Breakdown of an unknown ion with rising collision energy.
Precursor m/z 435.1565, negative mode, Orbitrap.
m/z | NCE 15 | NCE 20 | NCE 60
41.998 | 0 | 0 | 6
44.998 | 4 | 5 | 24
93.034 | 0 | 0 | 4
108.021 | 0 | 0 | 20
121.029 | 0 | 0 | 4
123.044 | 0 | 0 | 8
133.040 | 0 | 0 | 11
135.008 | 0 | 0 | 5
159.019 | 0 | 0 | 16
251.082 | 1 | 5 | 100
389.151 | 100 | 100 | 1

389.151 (C23H21N2O4-) is most intense at low collision energy but is overtaken by 251.082 (C15H11N2O2-) at high collision energy.
Adduct: [M+HCOO]-. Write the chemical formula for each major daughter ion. 389.151 C23H21N2O4-, 251.082 C15H11N2O2-, 159.019 C8H3N2O2-, 133.040 C7H5N2O-. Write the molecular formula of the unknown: C23H22N2O4. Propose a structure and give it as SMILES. COc1cccc(OC)c1C(=O)Nc1cccc(NC(=O)c2ccccc2C)c1.
